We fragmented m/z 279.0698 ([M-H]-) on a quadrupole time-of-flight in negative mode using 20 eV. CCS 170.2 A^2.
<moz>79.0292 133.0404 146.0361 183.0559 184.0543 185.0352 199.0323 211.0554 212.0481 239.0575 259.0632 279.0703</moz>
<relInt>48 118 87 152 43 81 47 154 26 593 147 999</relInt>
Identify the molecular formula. C12H10F2N4O2
Which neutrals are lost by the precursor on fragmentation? FH (hydrogen fluoride) to 259.0632
SMILES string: O=C(Nc1cccc(OCC(F)F)n1)c1ccnnc1
